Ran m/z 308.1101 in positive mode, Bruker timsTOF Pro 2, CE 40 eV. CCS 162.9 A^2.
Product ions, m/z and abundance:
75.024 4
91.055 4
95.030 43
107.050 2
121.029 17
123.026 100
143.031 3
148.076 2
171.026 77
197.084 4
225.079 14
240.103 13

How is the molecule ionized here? [M+H]+
Based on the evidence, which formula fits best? C16H15F2NO3
Structural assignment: COc1ccc(C)cc1NC(=O)c1ccccc1OC(F)F
